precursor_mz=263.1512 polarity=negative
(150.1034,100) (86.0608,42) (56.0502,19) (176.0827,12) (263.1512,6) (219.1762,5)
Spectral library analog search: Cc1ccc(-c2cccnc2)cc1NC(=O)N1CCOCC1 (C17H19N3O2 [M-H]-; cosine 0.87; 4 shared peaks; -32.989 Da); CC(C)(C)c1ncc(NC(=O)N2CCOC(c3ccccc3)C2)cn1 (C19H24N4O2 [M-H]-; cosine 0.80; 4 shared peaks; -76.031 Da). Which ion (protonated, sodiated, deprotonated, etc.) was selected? [M-H]-. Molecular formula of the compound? C13H20N4O2. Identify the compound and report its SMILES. CC(C)(C)c1ncc(NC(=O)N2CCOCC2)cn1. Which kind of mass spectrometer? Orbitrap ID-X. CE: NCE 45%.
